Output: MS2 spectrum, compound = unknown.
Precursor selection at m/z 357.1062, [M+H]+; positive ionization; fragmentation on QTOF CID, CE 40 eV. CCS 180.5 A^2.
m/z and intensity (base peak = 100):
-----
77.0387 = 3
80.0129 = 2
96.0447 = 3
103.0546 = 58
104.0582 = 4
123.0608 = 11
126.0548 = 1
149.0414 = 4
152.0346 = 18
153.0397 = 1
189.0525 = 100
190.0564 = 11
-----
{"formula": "C16H15F3N2O4", "smiles": "CC(NC(=O)c1noc2c1COCC2)c1ccc(OC(F)(F)F)cc1", "name": "N-[(1S)-1-[4-(trifluoromethoxy)phenyl]ethyl]-4H,6H,7H-pyrano[3,4-d][1,2]oxazole-3-carboxamide"}
